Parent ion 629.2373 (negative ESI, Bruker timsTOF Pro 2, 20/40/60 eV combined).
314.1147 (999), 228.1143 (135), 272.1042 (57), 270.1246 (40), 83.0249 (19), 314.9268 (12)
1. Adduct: [2M-H]-
2. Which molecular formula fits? C16H17N3O4
3. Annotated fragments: 314.1147 C16H16N3O4-, 272.1042 C14H14N3O3-, 270.1246 C15H16N3O2-, 228.1143 C13H14N3O-
4. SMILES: n1c(-c2cccc(C(=O)N3CCC(C(=O)O)CC3)c2)noc1C
